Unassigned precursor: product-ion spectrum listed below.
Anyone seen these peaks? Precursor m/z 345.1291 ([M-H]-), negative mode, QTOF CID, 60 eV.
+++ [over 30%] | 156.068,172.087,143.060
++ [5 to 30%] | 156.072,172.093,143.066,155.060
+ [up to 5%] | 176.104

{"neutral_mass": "346.1354", "precursor_ion": "C16H15F2N6O-", "fragments": "172.087 C10H10N3-; 155.060 C10H7N2-; 143.060 C9H7N2-", "formula": "C16H16F2N6O", "rdbe": "11", "groups": "urea; benzene ring; imidazole; pyrazole", "smiles": "O=C(NCc1ncc(-c2ccccc2)[nH]1)Nc1ccn(CC(F)F)n1"}
